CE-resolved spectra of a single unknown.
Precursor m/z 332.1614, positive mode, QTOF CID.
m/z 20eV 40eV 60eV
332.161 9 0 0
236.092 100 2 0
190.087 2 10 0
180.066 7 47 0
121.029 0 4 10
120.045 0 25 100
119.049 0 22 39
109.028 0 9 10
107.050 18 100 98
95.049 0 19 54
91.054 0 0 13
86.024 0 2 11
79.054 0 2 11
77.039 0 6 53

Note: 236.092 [C12H14NO4+] is the top peak at low CE, replaced by 120.045 [C7H6NO+] once the energy is high.
- Ionized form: [M+H]+
- Main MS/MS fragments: 236.092 C12H14NO4+, 180.066 C9H10NO3+, 121.029 C7H5O2+, 120.045 C7H6NO+, 95.049 C6H7O+, 86.024 C3H4NO2+, 79.054 C6H7+, 77.039 C6H5+
- Which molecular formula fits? C17H21N3O4
- Candidate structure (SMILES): Cc1cc(C)n(Cc2ccc(C(=O)NC3(CC(=O)O)CCC3)o2)n1
